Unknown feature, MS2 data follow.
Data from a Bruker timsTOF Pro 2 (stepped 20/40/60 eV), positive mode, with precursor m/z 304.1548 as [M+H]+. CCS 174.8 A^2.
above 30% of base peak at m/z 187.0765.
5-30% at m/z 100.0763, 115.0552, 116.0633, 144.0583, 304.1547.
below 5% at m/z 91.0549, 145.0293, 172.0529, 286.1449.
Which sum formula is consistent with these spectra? C17H21NO4. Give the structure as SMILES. CC(C)c1ccc2occ(C(=O)N3CC(O)CC3CO)c2c1.
